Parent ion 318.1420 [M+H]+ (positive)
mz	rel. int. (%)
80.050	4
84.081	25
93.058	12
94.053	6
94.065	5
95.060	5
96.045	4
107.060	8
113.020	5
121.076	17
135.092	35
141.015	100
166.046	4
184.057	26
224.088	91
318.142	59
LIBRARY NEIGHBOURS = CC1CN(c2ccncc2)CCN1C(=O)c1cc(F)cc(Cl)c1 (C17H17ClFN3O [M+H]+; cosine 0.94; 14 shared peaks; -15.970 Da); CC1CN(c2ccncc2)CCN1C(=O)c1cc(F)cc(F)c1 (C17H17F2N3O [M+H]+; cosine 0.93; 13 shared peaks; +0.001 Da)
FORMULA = C17H17F2N3O
GROUPS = amide; benzene ring; pyridine; piperazine; aryl fluoride
NAME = 1-(3,4-difluorobenzoyl)-2-methyl-4-(pyridin-4-yl)piperazine
SMILES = N1(c2ccncc2)CCN(C(=O)c2ccc(F)c(F)c2)C(C)C1
INSTRUMENT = Bruker timsTOF Pro 2
COLLISION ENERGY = 40 eV
CCS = 175.9
